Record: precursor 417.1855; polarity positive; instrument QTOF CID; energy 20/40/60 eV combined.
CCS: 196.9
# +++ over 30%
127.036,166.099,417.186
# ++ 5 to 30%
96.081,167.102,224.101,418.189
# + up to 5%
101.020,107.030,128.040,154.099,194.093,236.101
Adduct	[M+H]+
Formula	C20H22F2N6O2
Groups	amide; benzene ring; pyrazole; aryl fluoride
Smiles	Cc1cnn(Cc2cc(F)ccc2F)c1NC(=O)Cn1nc2n(c1=O)CCCCC2
